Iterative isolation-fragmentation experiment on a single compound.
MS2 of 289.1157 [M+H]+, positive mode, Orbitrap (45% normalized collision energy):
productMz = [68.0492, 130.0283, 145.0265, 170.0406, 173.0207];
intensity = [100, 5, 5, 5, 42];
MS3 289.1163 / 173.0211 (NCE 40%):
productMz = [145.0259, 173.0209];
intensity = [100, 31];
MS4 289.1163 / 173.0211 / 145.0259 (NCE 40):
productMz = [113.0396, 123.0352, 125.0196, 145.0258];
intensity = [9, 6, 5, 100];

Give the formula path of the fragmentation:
C13H16F3N2O2+, minus C5H12N2O gives C8H4F3O+, minus CO gives C7H4F3+
Q: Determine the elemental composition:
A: C13H15F3N2O2
Q: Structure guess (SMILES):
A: COC1CNCC1NC(=O)c1ccccc1C(F)(F)F
